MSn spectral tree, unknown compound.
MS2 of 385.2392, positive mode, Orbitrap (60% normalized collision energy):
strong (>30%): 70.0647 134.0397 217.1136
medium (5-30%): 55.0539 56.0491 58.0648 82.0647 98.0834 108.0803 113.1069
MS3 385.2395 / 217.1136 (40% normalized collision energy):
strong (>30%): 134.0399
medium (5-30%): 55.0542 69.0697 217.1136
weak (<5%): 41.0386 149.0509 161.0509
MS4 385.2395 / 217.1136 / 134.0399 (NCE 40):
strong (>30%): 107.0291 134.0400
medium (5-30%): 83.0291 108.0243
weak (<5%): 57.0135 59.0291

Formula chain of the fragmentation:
C22H30FN4O+, minus C9H16N2O gives C13H14FN2+, minus C5H9N gives C8H5FN+
1. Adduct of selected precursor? [M+H]+
2. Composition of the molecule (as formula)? C22H29FN4O
3. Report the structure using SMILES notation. CN1CCN(CC#CCOC2CCN(Cc3ccc(C#N)cc3F)CC2)CC1
